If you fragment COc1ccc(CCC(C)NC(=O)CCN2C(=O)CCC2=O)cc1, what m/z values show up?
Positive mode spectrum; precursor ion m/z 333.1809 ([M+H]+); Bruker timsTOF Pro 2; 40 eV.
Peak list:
High (> 30 %) at m/z 121.0655 [C8H9O+] / 154.0509 [C7H8NO3+].
Mid (5–30 %) at m/z 112.0400 [C5H6NO2+] / 126.0556 [C6H8NO2+].
Low (≤ 5 %) at m/z 77.0387 [C6H5+] / 84.0445 [C4H6NO+] / 100.0397 [C4H6NO2+].
Collision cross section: 173.5
